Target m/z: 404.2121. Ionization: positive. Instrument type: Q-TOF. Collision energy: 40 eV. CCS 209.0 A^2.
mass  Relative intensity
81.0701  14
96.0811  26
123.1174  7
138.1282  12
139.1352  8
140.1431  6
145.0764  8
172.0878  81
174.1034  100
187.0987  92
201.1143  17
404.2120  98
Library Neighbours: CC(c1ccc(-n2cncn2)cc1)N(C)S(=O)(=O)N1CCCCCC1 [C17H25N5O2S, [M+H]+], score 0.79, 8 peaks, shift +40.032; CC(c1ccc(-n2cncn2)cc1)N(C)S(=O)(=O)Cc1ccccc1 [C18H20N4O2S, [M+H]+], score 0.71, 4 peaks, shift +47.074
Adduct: [M+H]+
Neutral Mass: 403.2042
Candidate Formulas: C28H25N3 (-0.1 ppm), C16H32ClF2N3O4 (-0.3 ppm), C20H29N5O2S (+1.6 ppm), C20H34FNO2S2 (+8.2 ppm), C14H34N3O8P (-8.8 ppm); 79 CHNOPSFCl formulas within 10 ppm
Formula: C20H29N5O2S
Name: N-methyl-N-{1-[4-(1H-1,2,4-triazol-1-yl)phenyl]ethyl}-decahydroquinoline-1-sulfonamide
Smiles: CC(c1ccc(-n2cncn2)cc1)N(C)S(=O)(=O)N1CCCC2CCCCC21
